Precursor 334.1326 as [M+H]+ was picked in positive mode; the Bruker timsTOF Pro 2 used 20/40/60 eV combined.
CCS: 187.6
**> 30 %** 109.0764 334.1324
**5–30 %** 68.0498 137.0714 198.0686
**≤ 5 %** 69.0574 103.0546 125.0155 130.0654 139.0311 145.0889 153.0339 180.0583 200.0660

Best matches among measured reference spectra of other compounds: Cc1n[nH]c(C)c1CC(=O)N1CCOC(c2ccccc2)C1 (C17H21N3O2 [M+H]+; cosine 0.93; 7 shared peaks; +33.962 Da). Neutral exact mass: 333.1244. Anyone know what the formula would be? C17H20ClN3O2. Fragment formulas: 198.0686 C10H13ClNO+, 137.0714 C7H9N2O+, 109.0764 C6H9N2+, 68.0498 C4H6N+. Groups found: amide, benzene ring, morpholine, pyrazole, aryl chloride. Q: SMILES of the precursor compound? Cc1[nH]nc(C)c1CC(=O)N1CCOC(c2ccc(Cl)cc2)C1. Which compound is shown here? 1-[(2R)-2-(4-chlorophenyl)morpholin-4-yl]-2-(3,5-dimethyl-1H-pyrazol-4-yl)ethan-1-one.
